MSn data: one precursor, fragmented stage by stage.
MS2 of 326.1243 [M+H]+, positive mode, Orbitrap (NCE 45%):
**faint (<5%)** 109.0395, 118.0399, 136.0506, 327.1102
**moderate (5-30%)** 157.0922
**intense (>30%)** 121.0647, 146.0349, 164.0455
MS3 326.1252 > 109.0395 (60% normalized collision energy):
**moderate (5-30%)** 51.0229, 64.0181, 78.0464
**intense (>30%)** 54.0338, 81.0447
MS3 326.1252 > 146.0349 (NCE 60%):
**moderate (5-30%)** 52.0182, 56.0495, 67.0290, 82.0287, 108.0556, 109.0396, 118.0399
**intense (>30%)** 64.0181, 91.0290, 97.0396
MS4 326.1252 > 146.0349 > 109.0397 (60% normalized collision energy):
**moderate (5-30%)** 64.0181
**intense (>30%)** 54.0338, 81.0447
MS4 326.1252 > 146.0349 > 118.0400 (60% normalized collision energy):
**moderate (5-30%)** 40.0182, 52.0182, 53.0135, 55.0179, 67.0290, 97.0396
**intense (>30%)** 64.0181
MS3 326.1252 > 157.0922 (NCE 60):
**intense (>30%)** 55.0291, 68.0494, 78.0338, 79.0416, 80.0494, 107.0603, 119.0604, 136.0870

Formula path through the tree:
C16H16N5O3+ -(C9H12N2O2)-> C7H4N3O+ -(CO)-> C6H4N3+
{"formula": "C16H15N5O3", "smiles": "N(Cc1ccc(OC)cc1)C(=O)c1ccnc2c(C(N)=O)cnn12"}
